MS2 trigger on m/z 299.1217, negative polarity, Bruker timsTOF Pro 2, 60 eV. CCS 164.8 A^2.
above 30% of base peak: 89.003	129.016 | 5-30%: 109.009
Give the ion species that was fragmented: [M-H]-. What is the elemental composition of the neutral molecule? C14H18F2N2O3. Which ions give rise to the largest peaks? 129.016 C6H3F2O-, 109.009 C6H2FO-, 89.003 C6HO-. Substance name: 3-[(2,4-difluoro-6-hydroxyphenyl)formamido]-N-(propan-2-yl)butanamide. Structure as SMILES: CC(C)NC(=O)CC(C)NC(=O)c1c(O)cc(F)cc1F.
